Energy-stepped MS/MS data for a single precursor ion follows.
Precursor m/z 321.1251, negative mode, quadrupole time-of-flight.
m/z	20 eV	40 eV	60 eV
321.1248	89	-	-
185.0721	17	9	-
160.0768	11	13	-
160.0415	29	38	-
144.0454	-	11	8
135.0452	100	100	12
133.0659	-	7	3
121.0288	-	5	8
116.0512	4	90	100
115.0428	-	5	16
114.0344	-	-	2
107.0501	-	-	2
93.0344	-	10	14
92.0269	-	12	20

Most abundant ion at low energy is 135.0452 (C8H7O2-); at high energy it is 116.0512 (C8H6N-).
Precursor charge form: [M-H]-
Write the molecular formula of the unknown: C19H18N2O3
Identify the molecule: 3-[4-(1H-indole-7-carbonyl)morpholin-2-yl]phenol
Connectivity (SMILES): O=C(c1cccc2cc[nH]c12)N1CCOC(c2cccc(O)c2)C1
